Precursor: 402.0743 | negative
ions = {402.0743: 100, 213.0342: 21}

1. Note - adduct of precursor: [M-H]-
2. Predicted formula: C16H16F3N3O4S
3. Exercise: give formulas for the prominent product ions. 213.0342 C8H9N2O3S-
4. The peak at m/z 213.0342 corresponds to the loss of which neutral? C8H6F3NO
5. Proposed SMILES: O=C1NCCCn2cc(S(=O)(=O)NCc3ccc(OC(F)(F)F)cc3)cc21
6. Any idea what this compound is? 1-OXO-N-{[4-(TRIFLUOROMETHOXY)PHENYL]METHYL}-1H,2H,3H,4H,5H-PYRROLO[1,2-A][1,4]DIAZEPINE-8-SULFONAMIDE
7. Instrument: Orbitrap ID-X
8. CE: NCE 20
